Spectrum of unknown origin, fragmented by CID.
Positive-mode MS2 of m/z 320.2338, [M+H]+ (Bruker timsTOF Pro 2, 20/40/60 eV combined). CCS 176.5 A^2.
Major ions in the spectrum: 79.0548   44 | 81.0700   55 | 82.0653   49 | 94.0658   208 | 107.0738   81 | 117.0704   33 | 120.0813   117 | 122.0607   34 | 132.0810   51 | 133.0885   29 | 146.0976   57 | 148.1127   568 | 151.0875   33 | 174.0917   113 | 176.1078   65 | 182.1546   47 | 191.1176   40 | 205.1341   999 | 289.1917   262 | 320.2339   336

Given [M+H]+, one obtains M = 320.2338 - 1.0073 = 319.2265 Da.
Formula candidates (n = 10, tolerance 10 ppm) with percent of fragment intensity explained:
C11H29N9S -0.4 ppm, 24%
C18H29N3O2 +1.7 ppm, 100%
C13H30ClN7 +4.4 ppm, 56%
C11H26FN9O +6.5 ppm, 65%
C13H27F2N7 -9.6 ppm, 16%
Formula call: C18H29N3O2 | +1.7 ppm | RDBE 6
Fragment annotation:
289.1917 C17H25N2O2+, loss of methylamine (CH5N)
205.1341 C12H17N2O+, loss of C6H13NO
174.0917 C11H12NO+, loss of C7H18N2O
148.1127 C10H14N+, loss of C8H16N2O2
120.0813 C8H10N+, loss of C10H20N2O2
107.0738 C7H9N+, loss of C11H21N2O2
94.0658 C6H8N+, loss of C12H22N2O2
Substructures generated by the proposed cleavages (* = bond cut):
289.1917 *C(=O)c1ccc(C2CCCCN2CC2CCCCO2)n1C
94.0658 *CN1CCCCC1*
The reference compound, CNC(=O)c1ccc(C2CCCCN2CC2CCCCO2)n1C, has the formula C18H29N3O2.
